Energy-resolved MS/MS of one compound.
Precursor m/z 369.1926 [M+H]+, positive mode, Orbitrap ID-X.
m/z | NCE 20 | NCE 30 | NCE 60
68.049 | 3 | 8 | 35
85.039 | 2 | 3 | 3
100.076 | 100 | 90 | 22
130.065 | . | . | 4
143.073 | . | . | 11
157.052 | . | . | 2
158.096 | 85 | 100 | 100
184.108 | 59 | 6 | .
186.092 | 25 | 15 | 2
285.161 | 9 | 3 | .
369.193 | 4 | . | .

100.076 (C5H10NO+) rules the low-energy spectrum, and 158.096 (C11H12N+) rules the high-energy one.
FRAGMENTS	186.092 C12H12NO+; 184.108 C8H14N3O2+; 158.096 C11H12N+; 143.073 C10H9N+; 100.076 C5H10NO+; 68.049 C4H6N+
FORMULA	C20H24N4O3
SMILES	CCc1cccc2c(CC(=O)N3CC(OC)CC3c3nnc(C)o3)c[nH]c12
NAME	2-(7-ethyl-1H-indol-3-yl)-1-[(2R,4S)-4-methoxy-2-(5-methyl-1,3,4-oxadiazol-2-yl)pyrrolidin-1-yl]ethan-1-one
